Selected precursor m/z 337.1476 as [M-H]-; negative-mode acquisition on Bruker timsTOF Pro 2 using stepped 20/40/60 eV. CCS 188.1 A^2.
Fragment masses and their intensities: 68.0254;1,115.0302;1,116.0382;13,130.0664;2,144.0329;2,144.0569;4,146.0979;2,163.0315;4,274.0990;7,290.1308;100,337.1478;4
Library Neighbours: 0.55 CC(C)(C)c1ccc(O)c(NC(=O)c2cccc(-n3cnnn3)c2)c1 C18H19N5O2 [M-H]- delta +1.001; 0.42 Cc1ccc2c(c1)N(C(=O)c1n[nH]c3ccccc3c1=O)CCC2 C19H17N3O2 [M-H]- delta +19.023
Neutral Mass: 338.1543
Candidate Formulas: C13H24ClF5N2 (+0.2 ppm), C19H19FN4O (+1.7 ppm), C8H22ClF3N8O (-2.5 ppm), C11H23F5N4S (-4.4 ppm); 49 CHNOPSFCl formulas within 10 ppm
Formula: C19H19FN4O
Fragments: 290.1308 C18H16N3O-; 144.0569 C8H6N3-
Groups: amide, benzene ring, aryl fluoride
Smiles: CC(C)(CNC(=O)c1ccc(-n2cnnc2)cc1)c1ccccc1F
